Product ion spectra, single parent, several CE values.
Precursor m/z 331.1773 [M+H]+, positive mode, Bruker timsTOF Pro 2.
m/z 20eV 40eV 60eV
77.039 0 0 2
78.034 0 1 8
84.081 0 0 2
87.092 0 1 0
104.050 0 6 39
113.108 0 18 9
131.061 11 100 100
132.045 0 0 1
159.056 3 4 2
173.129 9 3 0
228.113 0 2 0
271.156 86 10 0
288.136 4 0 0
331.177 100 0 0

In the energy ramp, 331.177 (C17H23N4O3+) starts as the base peak and 131.061 (C8H7N2+) ends as it.
- Which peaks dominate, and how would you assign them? 271.156 C15H19N4O+, 131.061 C8H7N2+, 113.108 C6H13N2+, 104.050 C7H6N+
- Provide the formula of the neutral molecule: C17H22N4O3
- Which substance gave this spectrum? 3-[4-(2-{pyrazolo[1,5-a]pyridin-3-yl}acetyl)piperazin-1-yl]butanoic acid
- Predicted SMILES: CC(CC(=O)O)N1CCN(C(=O)Cc2cnn3ccccc23)CC1
